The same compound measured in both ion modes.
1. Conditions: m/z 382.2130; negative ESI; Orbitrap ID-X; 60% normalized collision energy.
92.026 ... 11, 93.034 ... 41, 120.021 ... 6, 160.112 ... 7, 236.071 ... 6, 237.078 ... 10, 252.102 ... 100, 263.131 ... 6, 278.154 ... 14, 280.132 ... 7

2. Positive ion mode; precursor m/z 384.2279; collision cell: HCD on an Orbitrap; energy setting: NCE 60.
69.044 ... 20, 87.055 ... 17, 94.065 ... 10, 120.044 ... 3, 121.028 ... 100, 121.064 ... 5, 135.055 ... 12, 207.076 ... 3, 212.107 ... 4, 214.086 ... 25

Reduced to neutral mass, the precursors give 383.2203 from 382.2130 as [M-H]-; 383.2206 from 384.2279 as [M+H]+.
{"formula": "C22H29N3O3", "fragments": "from the [M+H]+ precursor, 135.055 C7H7N2O+; 121.028 C7H5O2+; 94.065 C6H8N+; 87.055 C3H7N2O+; 69.044 C3H5N2+", "smiles": "CC(Oc1ccc(C(=O)Nc2c(C(C)C)cccc2C(C)C)cc1)C(=O)NN"}
